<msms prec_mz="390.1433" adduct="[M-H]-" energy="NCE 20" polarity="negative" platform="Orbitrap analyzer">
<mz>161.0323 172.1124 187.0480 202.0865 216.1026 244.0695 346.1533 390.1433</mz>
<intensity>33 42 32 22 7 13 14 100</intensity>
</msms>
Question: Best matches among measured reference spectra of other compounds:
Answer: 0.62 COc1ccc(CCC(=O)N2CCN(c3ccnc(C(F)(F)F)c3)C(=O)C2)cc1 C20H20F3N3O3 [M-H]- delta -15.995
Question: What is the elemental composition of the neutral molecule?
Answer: C20H20F3N3O2
Question: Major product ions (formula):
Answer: 187.0480 C8H6F3N2-; 172.1124 C12H14N-; 161.0323 C6H4F3N2-
Question: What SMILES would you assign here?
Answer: CCC(C(=O)N1CCN(c2ccnc(C(F)(F)F)c2)C(=O)C1)c1ccccc1
